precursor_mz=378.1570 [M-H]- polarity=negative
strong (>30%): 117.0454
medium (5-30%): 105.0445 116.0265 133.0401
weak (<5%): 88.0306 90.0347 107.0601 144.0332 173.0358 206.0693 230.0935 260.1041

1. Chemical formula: C20H21N5O3
2. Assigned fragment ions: 133.0401 C7H5N2O-; 117.0454 C7H5N2-; 105.0445 C6H5N2-
3. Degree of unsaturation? 13
4. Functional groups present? amide; tertiary amine; benzene ring; morpholine; pyrazole
5. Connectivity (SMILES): O=C(CN1CCOCC1)Nc1ccc(NC(=O)c2n[nH]c3ccccc23)cc1
6. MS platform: Bruker timsTOF Pro 2
7. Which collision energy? 60 eV
8. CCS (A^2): 217.6
